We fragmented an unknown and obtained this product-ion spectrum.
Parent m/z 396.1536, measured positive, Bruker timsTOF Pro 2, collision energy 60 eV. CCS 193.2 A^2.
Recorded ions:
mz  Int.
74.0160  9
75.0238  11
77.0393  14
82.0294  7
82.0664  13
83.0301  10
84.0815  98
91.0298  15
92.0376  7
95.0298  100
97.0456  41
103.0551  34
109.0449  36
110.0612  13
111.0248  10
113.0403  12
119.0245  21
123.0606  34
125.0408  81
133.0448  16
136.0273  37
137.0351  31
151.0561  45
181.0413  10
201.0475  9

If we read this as [M+H]+, the neutral should be 396.1536 - 1.0073 = 395.1463 Da.
Elemental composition C19H20F3N3O3 (+1.6 ppm, RDBE 10), picked from 127 formulas within 10 ppm.
Diagnostic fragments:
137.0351 C6H5N2O2+, loss of C13H16F3NO
136.0273 C6H4N2O2+, loss of C13H17F3NO
133.0448 C9H6F+, loss of C10H15F2N3O3
123.0606 C8H8F+, loss of C11H13F2N3O3
119.0245 C6H3N2O+, loss of C13H18F3NO2
109.0449 C7H6F+, loss of C12H15F2N3O3; fluorobenzyl
84.0815 C5H10N+, loss of C14H11F3N2O3; tetrahydropyridinium (piperidine type)
83.0301 C2H5F2O+, loss of C17H16FN3O2
82.0664 C5H8N+, loss of C14H13F3N2O3
Fragment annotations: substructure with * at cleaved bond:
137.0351 *Oc1ncccc1NC(*)=O
136.0273 *Oc1ncccc1NC(*)=O
119.0245 *C(=O)Nc1cccnc1*
84.0815 *C1CCN(*)CC1
The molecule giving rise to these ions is O=C(Nc1cccnc1OCC(F)F)N1CCC(Oc2ccc(F)cc2)CC1 (C19H20F3N3O3).
